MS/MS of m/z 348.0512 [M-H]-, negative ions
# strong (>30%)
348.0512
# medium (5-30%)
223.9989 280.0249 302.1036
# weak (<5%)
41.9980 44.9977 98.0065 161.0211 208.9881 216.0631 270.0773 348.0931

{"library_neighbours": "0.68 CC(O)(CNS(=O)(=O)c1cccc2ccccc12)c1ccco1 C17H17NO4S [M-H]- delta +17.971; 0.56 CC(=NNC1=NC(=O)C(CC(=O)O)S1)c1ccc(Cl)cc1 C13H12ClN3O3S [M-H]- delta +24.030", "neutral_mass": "349.0596", "candidate_formulas": "C14H12ClN5O4 (+2.0 ppm), C9H17F2N3O5S2 (+2.0 ppm), C17H11ClF3N3 (-2.5 ppm), C14H14F3NO4S (-3.1 ppm), C12H8F5N5O2 (-3.8 ppm); 52 CHNOPSFCl formulas within 5 ppm", "formula": "C14H14F3NO4S", "smiles": "CC(O)(CNS(=O)(=O)c1ccc(C(F)(F)F)cc1)c1ccco1", "instrument": "Orbitrap ID-X", "collision_energy": "NCE 20"}
